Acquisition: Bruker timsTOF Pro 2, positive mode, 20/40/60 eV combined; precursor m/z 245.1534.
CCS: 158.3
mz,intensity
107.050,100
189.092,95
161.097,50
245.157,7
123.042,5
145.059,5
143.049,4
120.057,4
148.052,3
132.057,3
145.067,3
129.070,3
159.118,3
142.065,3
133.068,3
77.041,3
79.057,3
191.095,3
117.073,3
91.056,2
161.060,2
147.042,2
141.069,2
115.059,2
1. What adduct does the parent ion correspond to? [M+H-H2O]+
2. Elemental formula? C16H22O3
3. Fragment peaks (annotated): 189.092 C12H13O2+; 161.097 C11H13O+; 148.052 C9H8O2+; 145.067 C10H9O+; 143.049 C10H7O+; 132.057 C9H8O+; 120.057 C8H8O+; 107.050 C7H7O+
4. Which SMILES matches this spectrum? CC(C)COc1ccc(C2(C(=O)O)CCCC2)cc1
5. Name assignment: 1-[4-(2-methylpropoxy)phenyl]cyclopentane-1-carboxylic acid
